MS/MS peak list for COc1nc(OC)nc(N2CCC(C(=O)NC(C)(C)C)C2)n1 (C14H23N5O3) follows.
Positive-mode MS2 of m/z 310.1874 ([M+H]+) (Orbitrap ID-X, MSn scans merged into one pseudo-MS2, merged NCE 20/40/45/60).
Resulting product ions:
(57.0698 47)|(69.0446 107)|(69.9923 77)|(70.0650 30)|(72.0442 108)|(83.0238 50)|(98.0599 81)|(123.0551 39)|(137.0708 28)|(140.0453 57)|(154.0973 141)|(169.0719 116)|(209.1033 40)|(237.0981 92)|(254.1246 231)|(310.1872 1000)
